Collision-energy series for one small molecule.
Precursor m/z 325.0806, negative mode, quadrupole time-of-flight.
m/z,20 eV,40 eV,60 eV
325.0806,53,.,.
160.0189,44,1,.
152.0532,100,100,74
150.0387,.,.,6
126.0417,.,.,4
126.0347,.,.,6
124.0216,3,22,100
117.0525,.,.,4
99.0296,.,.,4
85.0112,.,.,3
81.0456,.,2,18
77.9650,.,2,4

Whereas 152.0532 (C8H10NS-) is the most intense fragment under gentle conditions, 124.0216 (C6H6NS-) prevails under harsh ones.
Q: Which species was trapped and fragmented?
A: [M-H]-
Q: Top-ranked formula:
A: C13H18N4O2S2
Q: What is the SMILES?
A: Cn1cc(S(=O)(=O)NCCc2nc3c(s2)CCCC3)cn1
